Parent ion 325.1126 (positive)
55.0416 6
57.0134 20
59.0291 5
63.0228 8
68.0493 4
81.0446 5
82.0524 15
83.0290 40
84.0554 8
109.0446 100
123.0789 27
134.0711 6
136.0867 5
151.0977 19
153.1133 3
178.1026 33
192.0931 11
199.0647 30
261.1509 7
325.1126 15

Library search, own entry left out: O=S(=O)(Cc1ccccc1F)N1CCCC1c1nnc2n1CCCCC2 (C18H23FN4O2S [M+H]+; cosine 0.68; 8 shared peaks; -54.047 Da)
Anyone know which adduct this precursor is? [M+H]+
Best-fit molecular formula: C14H17FN4O2S
Determine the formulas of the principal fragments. 199.0647 C7H11N4OS+, 123.0789 C6H9N3+, 109.0446 C7H6F+
Signature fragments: 109.0446 = fluorobenzyl
What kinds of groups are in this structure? sulfonamide, benzene ring, pyrrolidine, aryl fluoride
Name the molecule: 3-{1-[(3-FLUOROPHENYL)METHANESULFONYL]PYRROLIDIN-2-YL}-5-METHYL-4H-1,2,4-TRIAZOLE
Q: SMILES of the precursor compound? Cc1nc(C2CCCN2S(=O)(=O)Cc2cccc(F)c2)n[nH]1
Instrument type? Orbitrap ID-X, MSn scans merged into one pseudo-MS2
Collision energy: stepped or merged NCE 20/30/40/60
